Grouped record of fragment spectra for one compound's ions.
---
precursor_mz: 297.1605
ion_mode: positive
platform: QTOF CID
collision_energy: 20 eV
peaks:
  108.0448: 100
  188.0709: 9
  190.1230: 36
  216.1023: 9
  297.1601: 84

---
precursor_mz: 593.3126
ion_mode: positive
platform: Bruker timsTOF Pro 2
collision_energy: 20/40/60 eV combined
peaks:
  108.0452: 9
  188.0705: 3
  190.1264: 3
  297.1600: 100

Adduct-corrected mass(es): 296.1532 from 297.1605 as [M+H]+, 296.1527 from 593.3126 as [2M+H]+.
formula: C18H20N2O2
fragments: from the [2M+H]+ precursor, 297.1600 C18H21N2O2+; 188.0705 C11H10NO2+; 108.0452 C6H6NO+
smiles: Cc1[nH]ccc1C(=O)N1CCC2(CCc3ccccc3O2)C1
